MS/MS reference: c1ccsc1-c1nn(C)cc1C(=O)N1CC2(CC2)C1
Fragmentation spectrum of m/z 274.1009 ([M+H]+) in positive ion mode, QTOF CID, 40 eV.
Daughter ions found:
191.0281 (100)(C9H7N2OS+) 150.0016 (21) 122.0063 (13) 163.0333 (7)(C8H7N2S+) 135.0269 (3) 136.0223 (2) 91.0547 (2)
